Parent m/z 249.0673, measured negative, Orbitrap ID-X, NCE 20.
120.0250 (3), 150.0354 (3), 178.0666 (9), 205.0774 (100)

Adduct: [M-H]-
Formula: C12H11FN2O3
Rdbe: 8
Smiles: O=C(O)C1=NN(Cc2ccc(F)cc2)C(=O)CC1
Name: 1-[(4-fluorophenyl)methyl]-6-oxo-1,4,5,6-tetrahydropyridazine-3-carboxylic acid
